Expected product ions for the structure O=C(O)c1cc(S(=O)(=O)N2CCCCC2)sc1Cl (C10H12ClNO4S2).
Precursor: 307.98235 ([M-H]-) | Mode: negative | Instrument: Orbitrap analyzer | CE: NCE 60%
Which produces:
BIG PEAKS, >30%:
114.94150 [C4ClS-]
MID-SIZE PEAKS, 5-30%:
63.96224 [O2S-] 64.97006 [HO2S-] 148.04391 [C5H10NO2S-]
